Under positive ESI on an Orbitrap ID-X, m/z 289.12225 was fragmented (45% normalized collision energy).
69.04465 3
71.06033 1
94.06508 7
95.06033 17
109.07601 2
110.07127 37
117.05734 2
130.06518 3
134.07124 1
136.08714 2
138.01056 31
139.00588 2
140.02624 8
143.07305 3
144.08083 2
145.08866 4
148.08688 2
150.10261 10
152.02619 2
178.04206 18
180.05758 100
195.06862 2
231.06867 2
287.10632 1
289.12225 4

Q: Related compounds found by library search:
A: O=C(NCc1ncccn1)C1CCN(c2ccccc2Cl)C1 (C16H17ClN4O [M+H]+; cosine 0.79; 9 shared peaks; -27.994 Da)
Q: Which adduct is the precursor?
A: [M+H]+
Q: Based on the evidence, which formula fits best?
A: C15H17ClN4
Q: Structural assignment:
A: Cc1nccc(NC2CCN(c3ccc(Cl)cc3)C2)n1
